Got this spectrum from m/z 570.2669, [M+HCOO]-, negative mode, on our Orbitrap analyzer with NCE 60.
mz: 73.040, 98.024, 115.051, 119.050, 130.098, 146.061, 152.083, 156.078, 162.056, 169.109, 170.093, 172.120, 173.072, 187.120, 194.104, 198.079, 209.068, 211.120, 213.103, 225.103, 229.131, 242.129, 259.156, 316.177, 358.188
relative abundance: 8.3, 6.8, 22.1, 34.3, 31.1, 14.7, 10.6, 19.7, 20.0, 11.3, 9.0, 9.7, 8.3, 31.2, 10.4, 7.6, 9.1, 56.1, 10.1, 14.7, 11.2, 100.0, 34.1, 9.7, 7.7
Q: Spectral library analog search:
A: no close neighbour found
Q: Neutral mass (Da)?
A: 525.2700
Q: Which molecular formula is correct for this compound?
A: C26H35N7O5
Q: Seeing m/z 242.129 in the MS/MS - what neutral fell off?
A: C13H20N4O6
Q: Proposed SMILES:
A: CC(=O)NC(Cc1ccc(O)cc1)C(=O)NC(CCCN=C(N)N)C(=O)NC(Cc1ccccc1)C(N)=O
Q: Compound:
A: DTP3
